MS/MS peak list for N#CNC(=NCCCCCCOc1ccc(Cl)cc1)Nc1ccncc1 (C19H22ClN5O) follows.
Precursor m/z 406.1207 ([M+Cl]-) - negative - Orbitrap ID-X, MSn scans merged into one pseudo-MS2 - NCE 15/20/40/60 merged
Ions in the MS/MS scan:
         Mass    norm. int.         label
=========================================
      41.0143          0.17         CHN2-
      93.0455          0.50       C5H5N2-
     370.1422          1.00  C19H21ClN5O-
